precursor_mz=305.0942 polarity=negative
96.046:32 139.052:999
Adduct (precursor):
[M-H]-
MONOISOTOPIC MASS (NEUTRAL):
306.1016
Formulas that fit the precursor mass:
C15H15FN2O4 (-0.4 ppm), C10H15F5N2O3 (+3.9 ppm), C18H14F4 (-5.5 ppm), C11H11FN8O2 (+8.4 ppm); 53 CHNOPSFCl formulas within 10 ppm
Q: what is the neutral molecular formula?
C15H15FN2O4
Write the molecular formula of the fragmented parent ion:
C15H14FN2O4-
Fragment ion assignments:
139.052 C6H7N2O2-; 96.046 C5H6NO-
Name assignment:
3-[(3,5-dimethyl-1,2-oxazol-4-yl)formamido]-2-(4-fluorophenyl)propanoic acid
2D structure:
c1(C)onc(C)c1C(=O)NCC(C(=O)O)c1ccc(F)cc1
Which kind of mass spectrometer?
Bruker timsTOF Pro 2
Which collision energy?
stepped 20/40/60 eV
Collision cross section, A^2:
245.4
